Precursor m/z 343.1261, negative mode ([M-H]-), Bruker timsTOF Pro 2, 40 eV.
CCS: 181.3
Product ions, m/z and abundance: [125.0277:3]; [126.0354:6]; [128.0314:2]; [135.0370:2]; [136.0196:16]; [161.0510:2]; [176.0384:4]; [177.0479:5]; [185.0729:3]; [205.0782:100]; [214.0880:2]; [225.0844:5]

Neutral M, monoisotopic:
344.1336
What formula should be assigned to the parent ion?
C19H17F2N2O2-
Assign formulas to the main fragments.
225.0844 C11H11F2N2O-, 205.0782 C11H10FN2O-, 126.0354 C9H4N-
Ion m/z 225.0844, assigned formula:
C11H11F2N2O-
Fragment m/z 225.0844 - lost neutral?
C8H6O
Formula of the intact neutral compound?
C19H18F2N2O2
Determine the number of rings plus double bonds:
11
Groups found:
amide, benzene ring, pyrrolidine, aryl fluoride
Structure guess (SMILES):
O=C(Nc1ccc(F)cc1F)C1CCCN1C(=O)Cc1ccccc1
What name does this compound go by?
N-(2,4-difluorophenyl)-1-(2-phenylacetyl)pyrrolidine-2-carboxamide
